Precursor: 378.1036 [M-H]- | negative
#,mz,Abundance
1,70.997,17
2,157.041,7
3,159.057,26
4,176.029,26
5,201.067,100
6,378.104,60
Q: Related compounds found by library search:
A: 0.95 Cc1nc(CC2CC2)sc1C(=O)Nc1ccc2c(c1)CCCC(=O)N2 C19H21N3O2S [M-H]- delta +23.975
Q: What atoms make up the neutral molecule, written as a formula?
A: C19H17N5O2S
Q: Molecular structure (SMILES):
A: c12cc(NC(=O)c3sc(-c4ncccn4)nc3C)ccc1NC(=O)CCC2
Q: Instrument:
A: Bruker timsTOF Pro 2
Q: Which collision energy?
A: stepped 20/40/60 eV
Q: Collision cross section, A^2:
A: 201.5
